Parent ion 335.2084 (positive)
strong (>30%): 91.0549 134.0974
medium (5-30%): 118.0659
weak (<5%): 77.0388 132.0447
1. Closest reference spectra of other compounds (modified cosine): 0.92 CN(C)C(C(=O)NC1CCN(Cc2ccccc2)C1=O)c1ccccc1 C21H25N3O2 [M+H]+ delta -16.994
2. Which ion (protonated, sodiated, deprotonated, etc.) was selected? [M+H]+
3. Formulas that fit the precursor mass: C17H26N4O3 (+1.9 ppm), C12H27ClN8O (+4.5 ppm), C11H27N8O2P (+5.0 ppm), C12H26F4N4O2 (+5.8 ppm), C17H29ClF2N2 (+7.2 ppm); 21 CHNOPSFCl formulas within 10 ppm
4. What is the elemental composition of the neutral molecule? C17H26N4O3
5. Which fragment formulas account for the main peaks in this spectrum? 134.0974 C9H12N+; 118.0659 C8H8N+; 91.0549 C7H7+
6. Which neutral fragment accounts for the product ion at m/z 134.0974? C8H15N3O3
7. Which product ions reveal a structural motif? 91.0549 = benzyl/tropylium
8. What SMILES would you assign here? CC(C)CNC(=O)NC(=O)CNC(C(=O)N(C)C)c1ccccc1
9. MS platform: Bruker timsTOF Pro 2
10. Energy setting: 60 eV
11. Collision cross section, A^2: 186.1
